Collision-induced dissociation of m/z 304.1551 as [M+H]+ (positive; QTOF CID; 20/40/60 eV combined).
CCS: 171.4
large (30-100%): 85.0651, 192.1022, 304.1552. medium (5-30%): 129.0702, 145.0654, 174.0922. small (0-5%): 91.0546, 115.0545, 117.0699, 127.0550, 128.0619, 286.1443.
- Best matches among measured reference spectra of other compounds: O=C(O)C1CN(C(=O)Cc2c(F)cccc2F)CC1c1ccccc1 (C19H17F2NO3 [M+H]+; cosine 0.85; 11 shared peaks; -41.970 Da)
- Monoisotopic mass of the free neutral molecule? 303.1471
- Candidate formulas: C14H22FNO5 (-1.2 ppm), C17H21NO4 (+2.5 ppm), C15H23F2NOS (+3.2 ppm), C11H23F2NO6 (-5.0 ppm), C12H19F2N5O2 (-9.4 ppm); 23 CHNOPSFCl formulas within 10 ppm
- Which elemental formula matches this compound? C17H21NO4
- Which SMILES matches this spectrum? O=C(O)C1CN(C(=O)C2CCCCO2)CC1c1ccccc1
